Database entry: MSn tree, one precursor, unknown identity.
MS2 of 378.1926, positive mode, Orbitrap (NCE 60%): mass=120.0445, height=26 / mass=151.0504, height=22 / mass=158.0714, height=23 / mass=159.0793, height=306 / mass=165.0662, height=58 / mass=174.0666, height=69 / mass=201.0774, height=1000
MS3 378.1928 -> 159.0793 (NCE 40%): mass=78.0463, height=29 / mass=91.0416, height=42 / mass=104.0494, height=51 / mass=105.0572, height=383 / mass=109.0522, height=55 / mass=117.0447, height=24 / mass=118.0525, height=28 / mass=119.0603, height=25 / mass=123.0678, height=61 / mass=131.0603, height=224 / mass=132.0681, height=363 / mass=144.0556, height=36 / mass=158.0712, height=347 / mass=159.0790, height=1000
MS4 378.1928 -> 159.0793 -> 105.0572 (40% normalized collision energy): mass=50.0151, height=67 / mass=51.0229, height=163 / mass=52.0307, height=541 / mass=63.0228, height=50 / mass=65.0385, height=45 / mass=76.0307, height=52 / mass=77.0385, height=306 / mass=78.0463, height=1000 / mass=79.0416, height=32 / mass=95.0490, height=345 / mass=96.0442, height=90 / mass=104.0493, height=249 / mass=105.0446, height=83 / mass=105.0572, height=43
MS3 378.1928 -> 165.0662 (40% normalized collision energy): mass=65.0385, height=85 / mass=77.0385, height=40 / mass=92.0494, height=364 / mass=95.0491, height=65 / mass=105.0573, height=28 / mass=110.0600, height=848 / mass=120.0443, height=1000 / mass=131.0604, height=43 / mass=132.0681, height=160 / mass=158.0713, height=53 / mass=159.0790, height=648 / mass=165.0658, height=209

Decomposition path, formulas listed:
C21H24N5O2+ -(C12H15N2O2)-> C9H9N3+ -(C2H2N2)-> C7H7N+
By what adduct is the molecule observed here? [M+H]+. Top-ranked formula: C21H23N5O2. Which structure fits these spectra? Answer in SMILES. CC1CN(C(=O)NCc2ccc(-n3ccnc3)nc2)CC(c2ccccc2)O1.
